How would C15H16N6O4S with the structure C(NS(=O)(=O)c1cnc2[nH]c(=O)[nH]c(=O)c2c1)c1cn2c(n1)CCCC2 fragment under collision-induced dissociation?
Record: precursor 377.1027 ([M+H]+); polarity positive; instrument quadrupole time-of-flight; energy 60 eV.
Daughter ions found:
{135.0922, 100} = C8H11N2+
{120.0688, 10} = C7H8N2+
{107.0614, 9} = C6H7N2+
{94.0536, 8} = C5H6N2+
{118.0662, 5} = C8H8N+
{108.0815, 4}
{91.0550, 2}
{93.0582, 2} = C6H7N+
{94.0660, 2}
